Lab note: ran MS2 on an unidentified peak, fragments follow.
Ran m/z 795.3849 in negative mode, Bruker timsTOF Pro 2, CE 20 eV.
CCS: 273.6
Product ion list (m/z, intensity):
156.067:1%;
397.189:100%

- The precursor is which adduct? [2M-H]-
- What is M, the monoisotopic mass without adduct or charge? 398.1954
- Composition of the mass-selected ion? C42H51N8O8-
- State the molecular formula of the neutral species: C21H26N4O4
- Unsaturation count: 11
- Inferred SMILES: CC(C)c1nn(-c2ccccc2)cc1CNC(=O)N1CC2COCC2(C(=O)O)C1
